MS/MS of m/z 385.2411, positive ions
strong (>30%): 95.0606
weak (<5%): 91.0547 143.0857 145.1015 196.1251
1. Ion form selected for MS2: [M+H]+
2. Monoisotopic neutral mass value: 384.2325
3. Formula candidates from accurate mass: C22H29FN4O (+3.3 ppm), C17H36O9 (-5.5 ppm), C19H35F3O2S (+7.4 ppm); 47 CHNOPSFCl formulas within 10 ppm
4. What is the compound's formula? C22H29FN4O
5. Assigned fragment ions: 95.0606 C5H7N2+
6. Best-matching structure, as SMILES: Cn1nccc1CN1CC(F)CC1CNC(=O)C1CCC(c2ccccc2)C1
7. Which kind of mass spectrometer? Bruker timsTOF Pro 2
8. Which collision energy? 40 eV
9. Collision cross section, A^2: 198.3
